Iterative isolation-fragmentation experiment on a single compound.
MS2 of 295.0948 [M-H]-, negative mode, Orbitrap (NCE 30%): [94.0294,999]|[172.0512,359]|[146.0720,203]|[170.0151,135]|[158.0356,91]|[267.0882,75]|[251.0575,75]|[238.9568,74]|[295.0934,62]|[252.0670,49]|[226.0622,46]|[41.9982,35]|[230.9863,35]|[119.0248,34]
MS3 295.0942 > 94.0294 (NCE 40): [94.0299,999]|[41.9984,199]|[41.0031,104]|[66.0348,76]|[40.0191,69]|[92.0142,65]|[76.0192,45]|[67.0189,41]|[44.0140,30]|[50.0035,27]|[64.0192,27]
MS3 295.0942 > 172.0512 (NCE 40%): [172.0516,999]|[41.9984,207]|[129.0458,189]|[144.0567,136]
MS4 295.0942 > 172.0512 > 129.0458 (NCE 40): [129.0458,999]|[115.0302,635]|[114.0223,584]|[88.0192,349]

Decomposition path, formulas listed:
C14H11N6O2- -(C9H7N5O)-> C5H4NO-
1. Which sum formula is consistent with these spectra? C14H12N6O2
2. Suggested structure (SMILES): Cc1nnnn1-c1cccc(NC(=O)c2ccc(=O)[nH]c2)c1
